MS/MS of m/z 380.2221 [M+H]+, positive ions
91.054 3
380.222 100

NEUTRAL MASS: 379.2147
FORMULA: C24H29NO3
FRAGMENTS: 91.054 C7H7+
NAME: donepezil
SMILES: COc1cc2c(cc1OC)C(=O)C(CC1CCN(Cc3ccccc3)CC1)C2
INSTRUMENT: Orbitrap ID-X
COLLISION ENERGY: NCE 20
